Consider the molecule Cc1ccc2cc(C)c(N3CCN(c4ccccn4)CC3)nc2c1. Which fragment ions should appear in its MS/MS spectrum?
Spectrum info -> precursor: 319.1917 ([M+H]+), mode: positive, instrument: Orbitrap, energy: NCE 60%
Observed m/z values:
78.0336;22 91.0539;62 94.0649;32 96.0442;119 121.0758;493
124.1117;59 129.0697;105 132.0681;28 147.0915;149 156.0806;178
172.1121;30 174.0913;99 182.0713;25 199.1229;999 210.1025;30
